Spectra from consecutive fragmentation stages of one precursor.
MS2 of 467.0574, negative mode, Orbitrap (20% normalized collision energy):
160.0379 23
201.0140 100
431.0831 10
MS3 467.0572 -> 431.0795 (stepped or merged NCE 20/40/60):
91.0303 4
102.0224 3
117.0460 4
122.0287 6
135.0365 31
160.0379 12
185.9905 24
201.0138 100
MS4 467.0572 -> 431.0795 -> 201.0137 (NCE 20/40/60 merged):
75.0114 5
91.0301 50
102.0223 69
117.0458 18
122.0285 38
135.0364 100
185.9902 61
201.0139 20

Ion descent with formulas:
C17H16ClF4N4O3S- -(ClH)-> C17H15F4N4O3S- -(C10H9F3N2O)-> C7H6FN2O2S-
Precursor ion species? [M+Cl]-. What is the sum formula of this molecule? C17H16F4N4O3S. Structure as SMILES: c1cc(F)cc2c1N(C)S(=O)(=O)N2CCNC(=O)Nc1ccccc1C(F)(F)F.
